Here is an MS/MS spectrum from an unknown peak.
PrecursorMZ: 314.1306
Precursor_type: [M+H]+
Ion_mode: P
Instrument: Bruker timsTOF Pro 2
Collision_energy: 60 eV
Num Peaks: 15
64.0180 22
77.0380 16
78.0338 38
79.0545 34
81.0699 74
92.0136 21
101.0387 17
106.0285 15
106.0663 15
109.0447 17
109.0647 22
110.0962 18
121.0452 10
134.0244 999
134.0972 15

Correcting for [M+H]+, the parent compound comes out at 314.1306 - 1.0073 = 313.1233 Da.
Candidates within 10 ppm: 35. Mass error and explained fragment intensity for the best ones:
C10H16FN9S -0.1 ppm, 100%
C14H17F2N3O3 -1.5 ppm, 100%
C17H16FN3O2 +2.1 ppm, 100%
While C17H16FN3O2 and C10H16FN9S explain an equal share of the peaks, the assignment goes to C17H16FN3O2 (+2.1 ppm, RDBE 11).
With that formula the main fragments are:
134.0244 C7H4NO2+, loss of C10H13FN2
79.0545 C6H7+, loss of C11H10FN3O2
78.0338 C5H4N+, loss of C12H13FN2O2
Spectrum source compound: Cc1oc(C#N)cc1C(=O)N1CCNC(c2cccc(F)c2)C1, C17H16FN3O2.
Configuration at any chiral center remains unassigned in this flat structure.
